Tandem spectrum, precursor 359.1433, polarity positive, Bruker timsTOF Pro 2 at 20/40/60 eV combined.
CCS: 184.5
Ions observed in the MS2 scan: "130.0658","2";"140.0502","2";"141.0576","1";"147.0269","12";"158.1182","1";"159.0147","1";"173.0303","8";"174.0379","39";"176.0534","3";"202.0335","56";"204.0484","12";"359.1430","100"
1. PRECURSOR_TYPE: [M+H]+
2. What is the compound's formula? C19H22N2O3S
3. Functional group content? carboxylic acid, amide, pyridine, piperidine, thiophene
4. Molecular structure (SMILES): Cc1nc(-c2ccsc2)ccc1C(=O)N1CCCC(CCC(=O)O)C1
